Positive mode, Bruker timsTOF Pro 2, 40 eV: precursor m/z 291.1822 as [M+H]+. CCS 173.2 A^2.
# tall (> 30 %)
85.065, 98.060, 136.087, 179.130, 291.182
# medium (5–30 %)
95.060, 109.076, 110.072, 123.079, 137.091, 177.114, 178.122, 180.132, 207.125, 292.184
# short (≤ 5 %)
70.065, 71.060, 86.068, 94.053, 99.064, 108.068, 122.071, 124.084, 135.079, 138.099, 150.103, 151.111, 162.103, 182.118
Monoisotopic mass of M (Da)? 290.1743. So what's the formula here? C15H22N4O2. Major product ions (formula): 179.130 C9H15N4+; 136.087 C7H10N3+; 85.065 C5H9O+. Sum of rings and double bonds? 7. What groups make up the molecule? amide; piperazine; pyrimidine. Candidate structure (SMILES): C1CCC(C)(C(=O)N2CCN(c3ccnc(C)n3)CC2)O1.
